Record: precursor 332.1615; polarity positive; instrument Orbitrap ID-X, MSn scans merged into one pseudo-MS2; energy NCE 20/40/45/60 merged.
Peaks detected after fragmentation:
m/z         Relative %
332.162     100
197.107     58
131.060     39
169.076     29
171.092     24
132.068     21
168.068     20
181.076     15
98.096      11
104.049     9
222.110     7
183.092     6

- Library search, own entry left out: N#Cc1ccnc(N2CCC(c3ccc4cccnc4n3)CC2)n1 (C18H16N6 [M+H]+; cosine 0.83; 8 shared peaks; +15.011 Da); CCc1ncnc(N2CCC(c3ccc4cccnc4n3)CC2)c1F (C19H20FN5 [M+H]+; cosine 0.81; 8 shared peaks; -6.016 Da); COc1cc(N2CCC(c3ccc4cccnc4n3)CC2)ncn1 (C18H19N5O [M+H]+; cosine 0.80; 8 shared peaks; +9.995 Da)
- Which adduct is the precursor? [M+H]+
- Composition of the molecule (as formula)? C18H17N7
- Which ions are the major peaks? 197.107 C13H13N2+; 171.092 C11H11N2+; 169.076 C11H9N2+; 168.068 C11H8N2+; 131.060 C8H7N2+
- RDBE: 14
- What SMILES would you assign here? c1cnc2nc(C3CCN(c4ccc5nncn5n4)CC3)ccc2c1
